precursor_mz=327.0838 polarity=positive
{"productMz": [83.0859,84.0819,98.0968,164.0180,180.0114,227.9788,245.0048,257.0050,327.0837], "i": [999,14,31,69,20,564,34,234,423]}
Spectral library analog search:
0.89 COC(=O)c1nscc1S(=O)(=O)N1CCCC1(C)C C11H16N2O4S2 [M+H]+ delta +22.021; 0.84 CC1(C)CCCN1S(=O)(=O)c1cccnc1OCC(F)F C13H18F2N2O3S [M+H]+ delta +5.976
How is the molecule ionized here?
[M+H]+
Molecular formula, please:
C14H18N2O3S2
What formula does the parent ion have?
C14H19N2O3S2+
Fragmentation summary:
257.0050 C9H9N2O3S2+, 245.0048 C8H9N2O3S2+, 227.9788 C8H6NO3S2+, 164.0180 C8H6NOS+, 98.0968 C6H12N+, 83.0859 C6H11+
What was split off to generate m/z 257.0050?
C5H10
Annotated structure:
Cn1c(=O)sc2cc(S(=O)(=O)N3CCCC3(C)C)ccc21
Which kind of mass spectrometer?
Bruker timsTOF Pro 2
Energy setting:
20 eV
Collision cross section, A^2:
173.1
